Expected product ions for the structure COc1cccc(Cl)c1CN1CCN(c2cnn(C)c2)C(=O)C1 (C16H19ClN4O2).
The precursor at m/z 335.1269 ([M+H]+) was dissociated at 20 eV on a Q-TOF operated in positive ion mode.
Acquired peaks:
intense [>30%]	155.026
moderate [5-30%]	193.109 307.133 335.127
faint [<5%]	125.016
CCS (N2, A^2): 179.4
